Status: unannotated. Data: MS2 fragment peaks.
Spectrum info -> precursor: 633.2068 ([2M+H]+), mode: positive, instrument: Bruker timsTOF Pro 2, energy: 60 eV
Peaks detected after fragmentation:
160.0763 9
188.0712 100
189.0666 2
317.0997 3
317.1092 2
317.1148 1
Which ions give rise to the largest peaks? 160.0763 C10H10NO+
Composition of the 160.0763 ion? C10H10NO+
Top-ranked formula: C15H16N4O2S
Rings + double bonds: 10
Assigned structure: CCc1nnc(NC(=O)c2cccc(N3CCCC3=O)c2)s1
What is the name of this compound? N-(5-ethyl-1,3,4-thiadiazol-2-yl)-3-(2-oxopyrrolidin-1-yl)benzamide
